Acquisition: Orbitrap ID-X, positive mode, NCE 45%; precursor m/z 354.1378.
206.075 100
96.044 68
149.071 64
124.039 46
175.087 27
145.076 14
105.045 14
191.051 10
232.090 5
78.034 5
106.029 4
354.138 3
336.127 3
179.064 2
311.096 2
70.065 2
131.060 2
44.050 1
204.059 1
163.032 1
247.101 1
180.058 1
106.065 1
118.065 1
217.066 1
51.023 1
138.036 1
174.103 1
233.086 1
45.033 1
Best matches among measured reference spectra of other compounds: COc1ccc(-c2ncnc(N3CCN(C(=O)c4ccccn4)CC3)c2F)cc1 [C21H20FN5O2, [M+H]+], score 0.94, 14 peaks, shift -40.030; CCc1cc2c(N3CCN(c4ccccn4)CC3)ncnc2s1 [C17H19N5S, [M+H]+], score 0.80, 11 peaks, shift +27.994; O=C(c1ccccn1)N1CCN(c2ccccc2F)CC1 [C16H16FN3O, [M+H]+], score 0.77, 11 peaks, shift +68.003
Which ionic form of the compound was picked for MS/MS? [M+H]+
Composition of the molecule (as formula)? C18H19N5OS
What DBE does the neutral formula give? 12
Q: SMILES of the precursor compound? CCc1cc2c(N3CCN(C(=O)c4ccccn4)CC3)ncnc2s1
Name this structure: 1-{6-ethylthieno[2,3-d]pyrimidin-4-yl}-4-(pyridine-2-carbonyl)piperazine
